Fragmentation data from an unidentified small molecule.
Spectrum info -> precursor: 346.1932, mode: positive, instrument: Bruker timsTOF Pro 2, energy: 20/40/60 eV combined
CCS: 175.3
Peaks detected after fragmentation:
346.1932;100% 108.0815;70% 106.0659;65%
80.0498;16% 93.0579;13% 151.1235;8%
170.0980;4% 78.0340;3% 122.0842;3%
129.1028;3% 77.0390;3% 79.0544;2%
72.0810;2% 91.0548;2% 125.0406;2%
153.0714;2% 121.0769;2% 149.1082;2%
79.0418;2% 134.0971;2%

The [M+H]+ assignment implies a neutral mass of 346.1932 - 1.0073 = 345.1859 Da.
Elemental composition C19H24FN3O2 (+1.9 ppm, RDBE 9), picked from 41 formulas within 10 ppm.
Candidate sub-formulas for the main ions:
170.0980 C9H13FNO+, loss of C10H12N2O
151.1235 C9H15N2+, loss of C10H10FNO2
122.0842 C7H10N2+, loss of C12H15FNO2
80.0498 C5H6N+, loss of C14H19FN2O2
78.0340 C5H4N+, loss of C14H21FN2O2
Explained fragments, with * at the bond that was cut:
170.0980 *NC(C)COc1ccccc1F
151.1235 *N(CC)C(C)c1cccnc1
122.0842 *N(*)C(C)c1cccnc1
80.0498 *c1cccnc1
Formula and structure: C19H24FN3O2; CCN(C(=O)NC(C)COc1ccccc1F)C(C)c1cccnc1
